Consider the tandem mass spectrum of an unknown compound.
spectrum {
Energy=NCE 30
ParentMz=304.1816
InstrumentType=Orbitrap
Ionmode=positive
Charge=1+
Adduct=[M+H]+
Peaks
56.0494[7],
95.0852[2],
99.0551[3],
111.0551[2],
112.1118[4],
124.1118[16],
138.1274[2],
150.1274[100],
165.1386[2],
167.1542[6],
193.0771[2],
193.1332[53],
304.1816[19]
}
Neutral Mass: 303.1747
Precursor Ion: C17H23FN3O+
Fragments: 193.1332 C11H17N2O+; 167.1542 C10H19N2+; 150.1274 C10H16N+; 124.1118 C8H14N+; 112.1118 C7H14N+; 99.0551 C4H7N2O+; 56.0494 C3H6N+
Formula: C17H22FN3O
Rdbe: 8
Groups: tertiary amine; urea; benzene ring; pyrrolidine; aryl fluoride
Smiles: O=C(Nc1ccccc1F)N1CC(N2CC3CCCC3C2)C1
